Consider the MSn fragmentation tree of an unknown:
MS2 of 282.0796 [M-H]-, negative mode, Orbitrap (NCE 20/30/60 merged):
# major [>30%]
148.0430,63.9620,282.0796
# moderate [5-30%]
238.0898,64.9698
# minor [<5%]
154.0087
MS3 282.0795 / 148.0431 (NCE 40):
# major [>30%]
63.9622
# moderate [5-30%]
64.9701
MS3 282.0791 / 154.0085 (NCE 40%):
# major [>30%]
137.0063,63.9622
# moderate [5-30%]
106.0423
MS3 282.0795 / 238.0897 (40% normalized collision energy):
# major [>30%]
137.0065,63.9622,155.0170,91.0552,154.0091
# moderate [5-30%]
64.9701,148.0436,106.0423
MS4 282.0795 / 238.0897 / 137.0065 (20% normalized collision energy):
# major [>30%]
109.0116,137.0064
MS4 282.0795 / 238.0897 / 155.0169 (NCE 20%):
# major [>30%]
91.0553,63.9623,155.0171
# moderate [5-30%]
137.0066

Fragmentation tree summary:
C13H16NO4S-, minus C8H6O2 gives C5H10NO2S-
C13H16NO4S-, minus C6H10NO2 gives C7H6O2S-
C13H16NO4S-, minus CO2 gives C12H16NO2S-, minus C5H11NO gives C7H5OS-
C13H16NO4S-, minus CO2 gives C12H16NO2S-, minus C5H9N gives C7H7O2S-
Question: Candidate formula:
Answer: C13H17NO4S
Question: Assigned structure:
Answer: Cc1ccc(C(=O)O)cc1S(=O)(=O)N1CCCCC1
